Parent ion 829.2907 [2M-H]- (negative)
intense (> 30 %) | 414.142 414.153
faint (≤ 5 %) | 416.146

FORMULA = C22H20F3N3O2
INSTRUMENT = Bruker timsTOF Pro 2
COLLISION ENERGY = stepped 20/40/60 eV
CCS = 266.8
